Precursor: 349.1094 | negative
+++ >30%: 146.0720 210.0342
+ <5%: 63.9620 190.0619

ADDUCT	[M-H]-
FORMULA	C14H18N6O3S
RDBE	9
SMILES	COCCn1cc(NS(=O)(=O)c2cnc3c(c2)c(C)nn3C)cn1
INSTRUMENT	Orbitrap ID-X
COLLISION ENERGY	60% (normalized)
